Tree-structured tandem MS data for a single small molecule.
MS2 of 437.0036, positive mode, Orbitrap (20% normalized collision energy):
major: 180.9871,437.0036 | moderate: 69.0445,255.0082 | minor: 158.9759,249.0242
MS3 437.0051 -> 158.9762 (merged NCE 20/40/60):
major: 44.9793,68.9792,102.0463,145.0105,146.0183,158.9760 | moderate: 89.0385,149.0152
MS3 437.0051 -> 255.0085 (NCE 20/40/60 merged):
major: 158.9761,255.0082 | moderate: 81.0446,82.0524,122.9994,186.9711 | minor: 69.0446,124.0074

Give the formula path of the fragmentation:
C20H16Cl3N2OS+ -(C13H11ClN2OS)-> C7H5Cl2+
C20H16Cl3N2OS+ -(C9H7ClS)-> C11H9Cl2N2O+
Note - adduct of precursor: [M+H]+
What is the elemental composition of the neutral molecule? C20H15Cl3N2OS
Classification: Benzothiophenes / 1-benzothiophenes
Annotated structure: Clc1ccc(C(Cn2ccnc2)OCc2csc3c(Cl)cccc23)c(Cl)c1
Exam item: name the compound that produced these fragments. Sertaconazole
